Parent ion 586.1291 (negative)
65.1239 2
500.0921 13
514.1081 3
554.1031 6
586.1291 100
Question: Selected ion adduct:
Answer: [M-H]-
Question: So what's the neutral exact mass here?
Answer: 587.1379
Question: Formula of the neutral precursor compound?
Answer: C32H27Cl2N3O4
Question: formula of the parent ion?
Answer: C32H26Cl2N3O4-
Question: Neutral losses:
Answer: CH4O (methanol) to 554.1031
Question: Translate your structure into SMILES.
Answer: COc1ccc2cc(-c3cc(-c4cc(Cl)cc(Cl)c4)nn3C(C)c3ccc(C(=O)NCCC(=O)O)cc3)ccc2c1
Question: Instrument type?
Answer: Orbitrap ID-X
Question: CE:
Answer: NCE 20%
